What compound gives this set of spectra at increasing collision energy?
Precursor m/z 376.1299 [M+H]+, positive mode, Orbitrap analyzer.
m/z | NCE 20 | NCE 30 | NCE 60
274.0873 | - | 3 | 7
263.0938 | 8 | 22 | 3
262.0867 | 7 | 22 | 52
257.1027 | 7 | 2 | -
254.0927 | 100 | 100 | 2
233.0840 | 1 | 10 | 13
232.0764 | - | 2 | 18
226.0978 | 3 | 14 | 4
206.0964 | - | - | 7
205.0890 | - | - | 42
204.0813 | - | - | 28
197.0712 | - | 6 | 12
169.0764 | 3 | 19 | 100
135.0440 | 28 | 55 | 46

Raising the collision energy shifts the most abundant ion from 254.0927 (C14H12N3O2+) to 169.0764 (C11H9N2+).
FRAGMENTS: 263.0938 C17H13NO2+; 262.0867 C17H12NO2+; 254.0927 C14H12N3O2+; 233.0840 C16H11NO+; 232.0764 C16H10NO+; 226.0978 C13H12N3O+; 205.0890 C15H11N+; 204.0813 C15H10N+
FORMULA: C21H17N3O4
CLASS: Pyridoindoles
SMILES: O=C1NCC(=O)N2C1Cc1c([nH]c3ccccc13)C2c1ccc2c(c1)OCO2
NAME: Nortadalafil
